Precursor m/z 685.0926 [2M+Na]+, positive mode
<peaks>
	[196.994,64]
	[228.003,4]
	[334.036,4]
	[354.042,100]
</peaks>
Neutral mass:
331.0512
Candidate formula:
C14H15F2NO2S2
MS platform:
Bruker timsTOF Pro 2
Collision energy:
40 eV
Collision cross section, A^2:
237.1
